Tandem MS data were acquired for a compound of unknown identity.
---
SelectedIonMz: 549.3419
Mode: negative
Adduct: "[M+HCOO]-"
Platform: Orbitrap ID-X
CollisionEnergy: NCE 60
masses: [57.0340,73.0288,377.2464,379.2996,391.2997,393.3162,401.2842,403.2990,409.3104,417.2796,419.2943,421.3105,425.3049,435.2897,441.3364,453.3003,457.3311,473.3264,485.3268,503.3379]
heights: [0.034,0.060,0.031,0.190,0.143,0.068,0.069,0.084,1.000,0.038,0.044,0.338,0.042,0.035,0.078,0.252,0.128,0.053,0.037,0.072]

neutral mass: 504.3451
precursor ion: C31H49O8-
fragments: 453.3003 C29H41O4-, 421.3105 C29H41O2-, 409.3104 C28H41O2-
formula: C30H48O6
rdbe: 7
class: Lipids and lipid-like molecules > Prenol lipids > Triterpenoids
np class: Terpenoids / Triterpenoids
smiles: CC1(C)CCC2(C(=O)O)CCC3(C)C(=CCC4C5(C)CC(O)C(O)C(C)(CO)C5CCC43C)C2C1O
name: arjungenin
